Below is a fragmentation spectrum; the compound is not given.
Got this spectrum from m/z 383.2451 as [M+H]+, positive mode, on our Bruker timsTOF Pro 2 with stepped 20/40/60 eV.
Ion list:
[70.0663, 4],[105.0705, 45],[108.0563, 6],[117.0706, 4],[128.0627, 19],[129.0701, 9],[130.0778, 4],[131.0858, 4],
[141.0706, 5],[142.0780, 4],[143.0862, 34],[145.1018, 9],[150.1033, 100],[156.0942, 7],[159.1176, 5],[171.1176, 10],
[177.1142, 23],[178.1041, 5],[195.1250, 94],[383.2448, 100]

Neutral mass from [M+H]+: 383.2451 - 1.0073 = 382.2378 Da.
10 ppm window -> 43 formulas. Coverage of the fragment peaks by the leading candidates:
C19H31FN4O3 -0.5 ppm, 98%
C22H30N4O2 +2.5 ppm, 98%
C15H27FN10O +6.5 ppm, 99%
C22H30N4O2 and C15H27FN10O tie on the fragments. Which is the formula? C22H30N4O2 (+2.5 ppm, RDBE 10).
Formulas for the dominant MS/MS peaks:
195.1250 C9H15N4O+, loss of C13H16O
177.1142 C9H13N4+, loss of C13H18O2
171.1176 C13H15+, loss of C9H16N4O2
150.1033 C8H12N3+, loss of C14H19NO2
143.0862 C11H11+, loss of C11H20N4O2
128.0627 C10H8+, loss of C12H23N4O2
105.0705 C8H9+, loss of C14H22N4O2
Fragment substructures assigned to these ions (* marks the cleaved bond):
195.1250 *NC1CCCN(c2cnn(C)c2)C1=O
We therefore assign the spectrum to Cc1ccccc1C1(CNC2CCCN(c3cnn(C)c3)C2=O)CCOCC1, a compound of formula C22H30N4O2.
